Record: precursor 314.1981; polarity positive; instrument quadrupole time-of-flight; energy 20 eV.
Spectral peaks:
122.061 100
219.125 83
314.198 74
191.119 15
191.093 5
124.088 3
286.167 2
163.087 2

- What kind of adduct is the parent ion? [M+H]+
- Deduce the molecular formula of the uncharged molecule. C17H23N5O
- Suggested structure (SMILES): Cc1ccc(C(=O)N2CCC(N(C)Cc3ncccn3)C2)n1C
